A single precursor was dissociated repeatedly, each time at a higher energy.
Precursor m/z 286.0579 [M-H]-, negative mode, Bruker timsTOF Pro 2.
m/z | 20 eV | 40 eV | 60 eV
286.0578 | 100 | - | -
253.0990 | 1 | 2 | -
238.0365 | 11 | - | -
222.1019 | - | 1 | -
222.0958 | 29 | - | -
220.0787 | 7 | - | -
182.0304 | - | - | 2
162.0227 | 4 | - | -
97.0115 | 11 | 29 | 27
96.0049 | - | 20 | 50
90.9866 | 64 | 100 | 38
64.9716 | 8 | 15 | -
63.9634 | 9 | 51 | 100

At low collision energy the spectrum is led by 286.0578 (C12H16NO3S2-); at high energy, 63.9634 (O2S-) takes over.
What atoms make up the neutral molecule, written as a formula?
C12H17NO3S2
Putative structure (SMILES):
c1(CC(C)NC(=O)C2CCS(=O)(=O)C2)cccs1
